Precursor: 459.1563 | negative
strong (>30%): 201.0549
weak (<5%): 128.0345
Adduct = [M-H]-
Formula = C26H24N2O6
Precursor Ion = C26H23N2O6-
Fragments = 201.0549 C12H9O3-
Class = Organic acids and derivatives > Carboxylic acids and derivatives
Groups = carboxylic acid; amide; benzene ring; indole
Smiles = CC(Oc1ccc2c3c(c(=O)oc2c1)CCC3)C(=O)NC(Cc1c[nH]c2ccccc12)C(=O)O
Name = EiM07-17155
Instrument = Orbitrap ID-X
Collision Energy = NCE 30
